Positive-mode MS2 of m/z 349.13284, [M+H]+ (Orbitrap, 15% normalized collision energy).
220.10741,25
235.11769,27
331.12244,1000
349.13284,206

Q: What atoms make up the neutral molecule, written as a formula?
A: C16H20N4O3S
Q: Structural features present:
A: amide; alcohol; tertiary amine; piperazine; thiophene
Q: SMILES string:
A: Cn1nc(C(=O)N2CCN(CC(O)c3cccs3)CC2)ccc1=O
